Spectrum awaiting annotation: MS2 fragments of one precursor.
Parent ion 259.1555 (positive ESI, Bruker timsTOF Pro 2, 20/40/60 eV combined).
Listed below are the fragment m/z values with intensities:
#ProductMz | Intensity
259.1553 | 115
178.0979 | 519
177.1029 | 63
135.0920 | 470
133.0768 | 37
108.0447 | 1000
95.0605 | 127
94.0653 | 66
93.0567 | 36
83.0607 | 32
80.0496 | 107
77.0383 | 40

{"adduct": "[M+H]+", "formula": "C14H18N4O", "name": "1-methyl-4-[1-(1-methyl-1H-pyrrole-2-carbonyl)pyrrolidin-2-yl]-1H-pyrazole", "smiles": "Cn1cc(C2CCCN2C(=O)c2cccn2C)cn1"}
